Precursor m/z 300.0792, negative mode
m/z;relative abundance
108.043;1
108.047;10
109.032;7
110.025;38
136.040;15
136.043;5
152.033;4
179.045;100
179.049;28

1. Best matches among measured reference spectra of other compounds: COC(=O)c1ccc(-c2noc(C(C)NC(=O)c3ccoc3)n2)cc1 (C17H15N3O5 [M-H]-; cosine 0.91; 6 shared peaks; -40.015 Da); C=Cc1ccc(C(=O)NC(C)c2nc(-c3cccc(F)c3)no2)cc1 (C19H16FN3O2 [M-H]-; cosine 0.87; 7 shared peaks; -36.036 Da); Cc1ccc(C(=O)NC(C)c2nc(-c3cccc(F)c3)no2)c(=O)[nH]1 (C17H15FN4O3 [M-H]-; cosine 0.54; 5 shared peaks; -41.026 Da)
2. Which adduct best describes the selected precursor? [M-H]-
3. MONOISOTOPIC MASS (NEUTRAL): 301.0863
4. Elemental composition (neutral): C15H12FN3O3
5. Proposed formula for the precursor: C15H11FN3O3-
6. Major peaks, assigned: 136.040 C7H6NO2-, 110.025 C5H4NO2-
7. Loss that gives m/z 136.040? C8H5FN2O
8. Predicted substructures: amide; benzene ring; furan; aryl fluoride
9. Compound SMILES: CC(NC(=O)c1ccoc1)c1nc(-c2cccc(F)c2)no1
10. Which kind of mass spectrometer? Bruker timsTOF Pro 2
11. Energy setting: 20 eV
12. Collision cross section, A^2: 174.0
